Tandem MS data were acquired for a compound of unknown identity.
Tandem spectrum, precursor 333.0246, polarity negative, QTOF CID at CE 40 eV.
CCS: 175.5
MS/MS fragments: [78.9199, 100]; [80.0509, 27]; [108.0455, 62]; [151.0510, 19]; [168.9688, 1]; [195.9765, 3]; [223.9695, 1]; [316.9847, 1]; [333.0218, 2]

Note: [M-H]- assumed; M = 333.0246 + 1.0073 = 334.0319 Da.
Allowing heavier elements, C15H15BrN2O2 fits at +0.6 ppm (RDBE 9).
So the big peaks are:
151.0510 C7H7N2O2-, loss of C8H7Br
108.0455 C6H6NO-, loss of C9H8BrNO
80.0509 C5H6N-, loss of C10H8BrNO2
78.9199 Br-, loss of C15H14N2O2; bromide
Fragment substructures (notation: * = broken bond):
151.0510 *NC(=O)c1ccn(C)c(=O)c1
108.0455 *c1ccn(C)c(=O)c1
Solution: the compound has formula C15H15BrN2O2 and SMILES Cc1ccc(Br)cc1CNC(=O)c1ccn(C)c(=O)c1.
